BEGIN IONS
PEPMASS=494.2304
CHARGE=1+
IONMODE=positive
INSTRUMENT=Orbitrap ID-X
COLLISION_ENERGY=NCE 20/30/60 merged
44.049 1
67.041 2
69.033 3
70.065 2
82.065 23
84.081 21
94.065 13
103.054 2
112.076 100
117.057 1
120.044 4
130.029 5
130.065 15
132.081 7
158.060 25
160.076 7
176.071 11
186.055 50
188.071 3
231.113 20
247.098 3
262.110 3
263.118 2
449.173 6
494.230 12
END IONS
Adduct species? [M+H]+. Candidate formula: C28H27N7O2. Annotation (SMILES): CN(C)CC=CC(=O)Nc1cccc(C(=O)Nc2ccc(Nc3nccc(-c4cccnc4)n3)cc2)c1. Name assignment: JNK-IN-7.
